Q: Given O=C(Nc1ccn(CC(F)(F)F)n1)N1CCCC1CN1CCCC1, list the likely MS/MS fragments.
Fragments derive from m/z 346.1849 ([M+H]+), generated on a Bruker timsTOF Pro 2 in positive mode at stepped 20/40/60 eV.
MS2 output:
346.185:10[C15H23F3N5O+] 275.112:13[C11H14F3N4O+] 192.039:6[C6H5F3N3O+] 172.033:2[C6H4F2N3O+] 155.155:100[C9H19N2+] 122.036:3[C5H4N3O+] 84.081:45[C5H10N+]
